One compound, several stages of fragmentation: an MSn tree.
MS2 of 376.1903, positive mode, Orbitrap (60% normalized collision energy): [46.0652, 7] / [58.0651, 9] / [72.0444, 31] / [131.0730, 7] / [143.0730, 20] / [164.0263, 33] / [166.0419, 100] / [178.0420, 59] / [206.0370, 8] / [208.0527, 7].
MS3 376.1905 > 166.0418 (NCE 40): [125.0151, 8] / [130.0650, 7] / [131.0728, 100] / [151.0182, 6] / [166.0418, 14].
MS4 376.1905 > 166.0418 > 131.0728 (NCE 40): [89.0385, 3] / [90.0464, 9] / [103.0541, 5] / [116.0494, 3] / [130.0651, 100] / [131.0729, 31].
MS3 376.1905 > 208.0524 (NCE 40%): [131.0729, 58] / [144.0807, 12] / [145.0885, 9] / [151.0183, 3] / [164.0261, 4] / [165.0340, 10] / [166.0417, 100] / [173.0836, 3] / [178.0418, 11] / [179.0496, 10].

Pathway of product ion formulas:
C19H27ClN5O+ -(C10H18N4O)-> C9H9ClN+ -(Cl)-> C9H9N+
C19H27ClN5O+ -(C8H16N4)-> C11H11ClNO+
What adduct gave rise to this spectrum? [M+H]+
Elemental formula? C19H26ClN5O
Enter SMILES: CN(C)C(=O)CC1CN(Cc2ncnn2CC(C)C)c2ccc(Cl)cc21
